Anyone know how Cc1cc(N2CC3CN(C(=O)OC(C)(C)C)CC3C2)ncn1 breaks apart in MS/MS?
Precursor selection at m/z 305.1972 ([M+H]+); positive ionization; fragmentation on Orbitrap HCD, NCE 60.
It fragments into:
Faint [<5%]: m/z 111.0912,249.1339
Moderate [5-30%]: m/z 44.0492,162.1023
Intense [>30%]: m/z 95.0599,205.1446
